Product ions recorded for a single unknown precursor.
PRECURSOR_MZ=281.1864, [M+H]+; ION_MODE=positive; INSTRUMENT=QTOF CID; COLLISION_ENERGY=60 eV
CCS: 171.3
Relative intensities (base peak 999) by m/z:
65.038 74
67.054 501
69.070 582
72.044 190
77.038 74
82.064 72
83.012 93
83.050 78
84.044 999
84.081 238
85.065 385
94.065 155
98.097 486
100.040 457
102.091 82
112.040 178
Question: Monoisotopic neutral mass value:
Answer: 280.1787
Question: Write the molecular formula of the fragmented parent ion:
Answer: C15H25N2O3+
Question: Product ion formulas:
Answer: 100.040 C4H6NO2+; 98.097 C6H12N+; 84.044 C4H6NO+; 69.070 C5H9+; 67.054 C5H7+
Question: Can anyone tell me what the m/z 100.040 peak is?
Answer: C4H6NO2+
Question: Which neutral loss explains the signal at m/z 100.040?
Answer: C11H19NO
Question: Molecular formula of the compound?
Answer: C15H24N2O3
Question: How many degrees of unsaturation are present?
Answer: 5
Question: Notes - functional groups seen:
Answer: amide, lactam
Question: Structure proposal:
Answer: O=C(NCC1CCCO1)C1CC(=O)N(C2CCCC2)C1
